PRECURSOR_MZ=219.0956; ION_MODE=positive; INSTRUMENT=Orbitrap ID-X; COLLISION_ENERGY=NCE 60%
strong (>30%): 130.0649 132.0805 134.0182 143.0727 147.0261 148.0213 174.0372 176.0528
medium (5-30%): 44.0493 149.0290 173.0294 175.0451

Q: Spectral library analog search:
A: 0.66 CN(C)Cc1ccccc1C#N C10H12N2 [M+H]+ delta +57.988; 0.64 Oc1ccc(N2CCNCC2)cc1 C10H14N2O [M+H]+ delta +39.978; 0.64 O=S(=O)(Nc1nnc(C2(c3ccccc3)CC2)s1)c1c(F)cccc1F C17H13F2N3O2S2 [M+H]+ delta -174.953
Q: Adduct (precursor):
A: [M+H]+
Q: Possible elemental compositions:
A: C6H13F3N2O3 (+2.3 ppm), C12H14N2S (+2.5 ppm), C9H15FN2OS (-2.7 ppm), C11H16ClFO (+4.4 ppm)
Q: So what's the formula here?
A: C12H14N2S
Q: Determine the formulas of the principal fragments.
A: 176.0528 C10H10NS+; 174.0372 C10H8NS+; 134.0182 C8H6S+
Q: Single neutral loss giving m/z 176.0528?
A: C2H5N
Q: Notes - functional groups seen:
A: secondary amine; aniline nitrogen; benzene ring; piperazine; thiophene
Q: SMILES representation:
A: c1cc(N2CCNCC2)c2ccsc2c1
